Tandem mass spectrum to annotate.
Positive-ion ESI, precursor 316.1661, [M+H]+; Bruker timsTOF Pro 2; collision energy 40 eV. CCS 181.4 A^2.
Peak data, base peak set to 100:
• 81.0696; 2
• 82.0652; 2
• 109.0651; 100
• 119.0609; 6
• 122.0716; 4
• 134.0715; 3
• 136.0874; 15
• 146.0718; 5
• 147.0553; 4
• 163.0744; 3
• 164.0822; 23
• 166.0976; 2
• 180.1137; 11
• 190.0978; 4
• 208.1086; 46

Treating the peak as [M+H]+ leaves a neutral of 316.1661 - 1.0073 = 315.1588 Da.
Note: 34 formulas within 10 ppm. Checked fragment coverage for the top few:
C10H21N9OS -0.5 ppm, 100%
C17H21N3O3 +1.7 ppm, 100%
C15H26NO4P -3.6 ppm, 100%
C11H22N7O2P +5.0 ppm, 100%
Candidate C17H21N3O3 preferred (+1.7 ppm, RDBE 9); candidates such as C10H21N9OS achieve the same coverage only with more heteroatom kinds.
Top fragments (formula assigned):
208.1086 C10H14N3O2+, loss of C7H8O
180.1137 C9H14N3O+, loss of C8H8O2
164.0822 C8H10N3O+, loss of C9H12O2
136.0874 C7H10N3+, loss of C10H12O3
109.0651 C7H9O+, loss of C10H13N3O2
Possible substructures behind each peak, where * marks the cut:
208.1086 *Nc1cc(-c2ccoc2C)nn1CCO
164.0822 *Nc1cc(-c2ccoc2C)nn1*
109.0651 *Cc1cc(C)oc1C
Conclusion: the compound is n1c(-c2ccoc2C)cc(NCc2cc(C)oc2C)n1CCO, formula C17H21N3O3.
